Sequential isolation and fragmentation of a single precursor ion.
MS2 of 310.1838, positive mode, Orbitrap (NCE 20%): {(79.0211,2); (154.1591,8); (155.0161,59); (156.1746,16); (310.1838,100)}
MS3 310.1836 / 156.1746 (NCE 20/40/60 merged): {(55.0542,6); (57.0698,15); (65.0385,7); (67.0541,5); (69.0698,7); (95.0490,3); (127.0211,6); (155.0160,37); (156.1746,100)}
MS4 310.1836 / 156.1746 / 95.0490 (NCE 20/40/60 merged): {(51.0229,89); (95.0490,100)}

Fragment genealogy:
C17H28NO2S+, minus C7H6O2S gives C10H22N+
Question: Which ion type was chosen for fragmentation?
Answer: [M+H]+
Question: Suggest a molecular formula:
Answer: C17H27NO2S
Question: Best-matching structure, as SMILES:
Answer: CC(C)(C)C1CCCN(Cc2cc(C(=O)O)sc2C)CC1
